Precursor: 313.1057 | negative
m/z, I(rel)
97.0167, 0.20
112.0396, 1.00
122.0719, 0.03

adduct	[M-H]-
formula	C14H14N6O3
precursor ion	C14H13N6O3-
smiles	COCc1cc(C(=O)Nc2cccc(-c3nnnn3C)c2)no1
name	5-(methoxymethyl)-N-[3-(1-methyl-1H-1,2,3,4-tetrazol-5-yl)phenyl]-1,2-oxazole-3-carboxamide
instrument	Bruker timsTOF Pro 2
collision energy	stepped 20/40/60 eV
ccs	239.8
